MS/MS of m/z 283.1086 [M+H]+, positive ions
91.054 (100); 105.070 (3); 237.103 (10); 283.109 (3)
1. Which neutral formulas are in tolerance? C14H19O4P (-2.7 ppm), C16H14N2O3 (+3.1 ppm), C10H16F2N2O5 (-5.0 ppm); 14 CHNOPSFCl formulas within 5 ppm
2. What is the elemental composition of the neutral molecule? C16H14N2O3
3. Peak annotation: 237.103 C15H13N2O+; 91.054 C7H7+
4. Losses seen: CH2O2 (formic acid (or H2O + CO)) to 237.103
5. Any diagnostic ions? 91.054 = benzyl/tropylium
6. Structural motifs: carboxylic acid, benzene ring, pyrazole
7. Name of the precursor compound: bendazac
8. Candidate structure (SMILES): O=C(O)COc1nn(Cc2ccccc2)c2ccccc12
9. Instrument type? Orbitrap ID-X
10. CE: 30% (normalized)
